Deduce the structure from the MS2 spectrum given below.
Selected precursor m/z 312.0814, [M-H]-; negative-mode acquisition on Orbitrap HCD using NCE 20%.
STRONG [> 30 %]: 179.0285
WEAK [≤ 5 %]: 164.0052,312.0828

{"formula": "C16H15N3O2S", "smiles": "O=C(Nc1cccc(C)c1)Nc1nc2ccc(OC)cc2s1"}
